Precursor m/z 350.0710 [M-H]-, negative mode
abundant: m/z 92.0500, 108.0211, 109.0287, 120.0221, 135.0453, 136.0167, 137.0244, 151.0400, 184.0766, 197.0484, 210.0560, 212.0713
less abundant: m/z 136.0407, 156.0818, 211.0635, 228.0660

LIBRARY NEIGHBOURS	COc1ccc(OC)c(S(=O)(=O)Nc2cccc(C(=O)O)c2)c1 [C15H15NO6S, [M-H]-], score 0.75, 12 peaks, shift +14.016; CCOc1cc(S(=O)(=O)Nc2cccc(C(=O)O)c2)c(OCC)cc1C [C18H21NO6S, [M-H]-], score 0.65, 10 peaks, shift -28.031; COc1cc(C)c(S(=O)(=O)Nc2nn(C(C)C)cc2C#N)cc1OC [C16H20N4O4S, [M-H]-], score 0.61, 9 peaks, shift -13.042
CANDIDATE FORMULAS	C16H17NO6S (+1.8 ppm), C19H14ClN3O2 (+2.3 ppm), C11H21ClF2NO5P (-8.9 ppm); 105 CHNOPSFCl formulas within 10 ppm
FORMULA	C16H17NO6S
PRECURSOR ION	C16H16NO6S-
FRAGMENTS	136.0407 C7H6NO2-, 135.0453 C8H7O2-, 120.0221 C7H4O2-, 92.0500 C6H6N-
GROUPS	carboxylic acid; methoxy; aniline nitrogen; sulfonamide; benzene ring
SMILES	c1c(C)c(S(=O)(=O)Nc2ccc(C(=O)O)cc2)cc(OC)c1OC
INSTRUMENT	Bruker timsTOF Pro 2
COLLISION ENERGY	60 eV
CCS	180.7
